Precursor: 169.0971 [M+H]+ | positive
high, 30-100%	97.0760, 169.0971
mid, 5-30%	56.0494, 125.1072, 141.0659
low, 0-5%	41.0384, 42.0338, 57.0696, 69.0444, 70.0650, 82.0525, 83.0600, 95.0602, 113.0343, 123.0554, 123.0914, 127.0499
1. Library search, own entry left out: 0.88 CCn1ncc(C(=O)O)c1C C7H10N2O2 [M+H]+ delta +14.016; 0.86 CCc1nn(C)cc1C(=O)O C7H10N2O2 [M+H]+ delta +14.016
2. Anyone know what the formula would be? C8H12N2O2
3. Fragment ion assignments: 141.0659 C6H9N2O2+; 125.1072 C7H13N2+; 97.0760 C5H9N2+
4. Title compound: 1-Ethyl-3,5-dimethyl-1H-pyrazole-4-carboxylic acid
5. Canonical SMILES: CCn1nc(C)c(C(=O)O)c1C
6. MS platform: Orbitrap ID-X
7. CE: NCE 20/30/45/60 merged
